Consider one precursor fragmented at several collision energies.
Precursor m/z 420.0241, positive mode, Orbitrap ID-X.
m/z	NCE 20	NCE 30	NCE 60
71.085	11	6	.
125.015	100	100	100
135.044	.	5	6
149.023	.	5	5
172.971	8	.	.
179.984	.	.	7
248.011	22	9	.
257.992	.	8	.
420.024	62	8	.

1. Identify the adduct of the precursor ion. [M+H]+
2. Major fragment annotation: 125.015 C7H6Cl+
3. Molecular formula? C18H14ClN3O3S2
4. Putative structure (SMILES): O=C(Nc1nnc(SCc2ccccc2Cl)s1)C1COc2ccccc2O1
5. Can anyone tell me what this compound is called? N-{5-[(2-chlorobenzyl)sulfanyl]-1,3,4-thiadiazol-2-yl}-2,3-dihydro-1,4-benzodioxine-2-carboxamide
